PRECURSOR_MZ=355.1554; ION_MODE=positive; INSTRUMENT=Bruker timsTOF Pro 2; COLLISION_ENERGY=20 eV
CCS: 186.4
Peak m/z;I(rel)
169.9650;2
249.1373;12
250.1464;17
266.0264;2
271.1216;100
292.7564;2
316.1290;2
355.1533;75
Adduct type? [M+Na]+. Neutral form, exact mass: 332.1649. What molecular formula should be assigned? C17H21FN4O2. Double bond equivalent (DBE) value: 9. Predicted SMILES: Cc1noc(C2CN(C(=O)c3cc(C)c(F)c(C)c3)CCN2C)n1. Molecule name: 4-(4-fluoro-3,5-dimethylbenzoyl)-1-methyl-2-(3-methyl-1,2,4-oxadiazol-5-yl)piperazine.
